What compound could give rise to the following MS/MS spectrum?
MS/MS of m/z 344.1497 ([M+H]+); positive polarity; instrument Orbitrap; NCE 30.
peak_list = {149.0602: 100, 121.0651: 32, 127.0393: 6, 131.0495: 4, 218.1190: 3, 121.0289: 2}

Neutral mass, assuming [M+H]+: 344.1497 - 1.0073 = 343.1424 Da.
23 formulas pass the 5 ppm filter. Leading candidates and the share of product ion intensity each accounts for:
C12H21N7O3S -0.7 ppm, 100%
C19H21NO5 +1.3 ppm, 98%
C16H22FNO6 -2.0 ppm, 100%
C14H22ClN5O3 +3.8 ppm, 100%
C13H22N5O4P +4.3 ppm, 100%
Parsimony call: C19H21NO5 (+1.3 ppm, RDBE 10) beats C12H21N7O3S, which covers the fragments equally but needs more heteroatom kinds.
Fragments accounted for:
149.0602 C9H9O2+, loss of C10H13NO3
131.0495 C9H7O+, loss of C10H15NO4
127.0393 C6H7O3+, loss of C13H15NO2
121.0651 C8H9O+, loss of C11H13NO4
Result: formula C19H21NO5, SMILES CCOc1ccccc1C(=O)N1CCC(Oc2cc(C)oc(=O)c2)C1
